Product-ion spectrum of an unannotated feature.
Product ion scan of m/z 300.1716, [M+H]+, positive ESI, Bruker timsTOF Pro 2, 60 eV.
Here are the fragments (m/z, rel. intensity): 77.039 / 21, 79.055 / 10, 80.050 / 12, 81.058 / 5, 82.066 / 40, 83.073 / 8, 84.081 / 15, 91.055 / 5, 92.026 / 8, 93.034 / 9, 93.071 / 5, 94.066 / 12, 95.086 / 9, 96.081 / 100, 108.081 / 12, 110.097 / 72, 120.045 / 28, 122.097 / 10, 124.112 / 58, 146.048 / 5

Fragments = 124.112 C8H14N+; 110.097 C7H12N+; 96.081 C6H10N+; 94.066 C6H8N+; 84.081 C5H10N+; 82.066 C5H8N+; 80.050 C5H6N+; 77.039 C6H5+
Diagnostic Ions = 84.081 = tetrahydropyridinium (piperidine type), 77.039 = phenyl
Formula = C17H21N3O2
Rdbe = 9
Groups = methoxy; tertiary amine; benzene ring; piperidine
Smiles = c1cccc(OC)c1-c1noc(C23CCCN(CCC2)C3)n1
Name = 5-[3-(2-methoxyphenyl)-1,2,4-oxadiazol-5-yl]-1-azabicyclo[3.3.1]nonane
